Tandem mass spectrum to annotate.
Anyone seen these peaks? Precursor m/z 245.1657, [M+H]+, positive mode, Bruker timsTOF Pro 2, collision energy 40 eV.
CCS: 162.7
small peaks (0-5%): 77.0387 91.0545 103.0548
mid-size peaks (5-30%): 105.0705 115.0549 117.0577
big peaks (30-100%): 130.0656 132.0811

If [M+H]+ is correct, the neutral compound is 245.1657 - 1.0073 = 244.1584 Da.
Formula: C15H20N2O, +3.5 ppm, RDBE 7 (one of 6 candidates at 10 ppm).
Subformula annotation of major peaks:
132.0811 C9H10N+, loss of C6H11NO
130.0656 C9H8N+, loss of C6H13NO
117.0577 C8H7N+, loss of C7H14NO
115.0549 C9H7+, loss of C6H14N2O
105.0705 C8H9+, loss of C7H12N2O
Fragment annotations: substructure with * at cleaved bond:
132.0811 *C1Cc2ccccc2CN1
130.0656 *C1Cc2ccccc2CN1
117.0577 *Cc1ccccc1CN*
105.0705 *Cc1ccccc1C*
Solution: N-(2-cyclopropylethyl)-1,2,3,4-tetrahydroisoquinoline-3-carboxamide (C15H20N2O), SMILES O=C(NCCC1CC1)C1Cc2ccccc2CN1.
